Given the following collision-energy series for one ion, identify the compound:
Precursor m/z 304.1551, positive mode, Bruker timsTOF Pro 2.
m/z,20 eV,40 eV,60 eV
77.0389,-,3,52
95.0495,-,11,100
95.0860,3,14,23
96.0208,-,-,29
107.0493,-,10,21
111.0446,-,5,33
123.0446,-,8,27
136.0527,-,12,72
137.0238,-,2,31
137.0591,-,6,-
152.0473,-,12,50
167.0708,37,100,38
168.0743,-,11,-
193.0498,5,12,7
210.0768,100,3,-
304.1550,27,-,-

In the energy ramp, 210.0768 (C10H12NO4+) starts as the base peak and 95.0495 (C6H7O+) ends as it.
ADDUCT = [M+H]+
FRAGMENTS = 210.0768 C10H12NO4+, 193.0498 C10H9O4+, 167.0708 C9H11O3+, 137.0238 C7H5O3+, 136.0527 C8H8O2+, 123.0446 C7H7O2+, 111.0446 C6H7O2+, 107.0493 C7H7O+
FORMULA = C17H21NO4
SMILES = COc1cc(C(=O)NC2(C)CC=CCC2)cc2c1OCCO2
